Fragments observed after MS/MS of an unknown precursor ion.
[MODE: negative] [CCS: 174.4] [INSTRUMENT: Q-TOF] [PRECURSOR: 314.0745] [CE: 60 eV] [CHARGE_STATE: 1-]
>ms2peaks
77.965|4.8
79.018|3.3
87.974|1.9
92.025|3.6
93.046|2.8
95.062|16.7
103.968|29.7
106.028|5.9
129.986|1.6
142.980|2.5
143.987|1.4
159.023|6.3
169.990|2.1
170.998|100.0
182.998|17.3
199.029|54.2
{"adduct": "[M-H]-", "formula": "C11H17N5O2S2", "smiles": "CCn1cc(S(=O)(=O)Nc2nnc(C(C)(C)C)s2)cn1"}
